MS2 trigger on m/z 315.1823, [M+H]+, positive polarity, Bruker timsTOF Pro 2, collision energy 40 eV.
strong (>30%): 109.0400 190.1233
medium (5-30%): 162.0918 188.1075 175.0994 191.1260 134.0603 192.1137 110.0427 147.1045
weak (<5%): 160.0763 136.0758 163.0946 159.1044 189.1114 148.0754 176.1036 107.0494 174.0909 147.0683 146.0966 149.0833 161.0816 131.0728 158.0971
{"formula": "C17H22N4O2", "name": "N-[1-(3-methoxyphenyl)piperidin-3-yl]-1-methyl-1H-pyrazole-4-carboxamide", "smiles": "COc1cccc(N2CCCC(NC(=O)c3cnn(C)c3)C2)c1"}
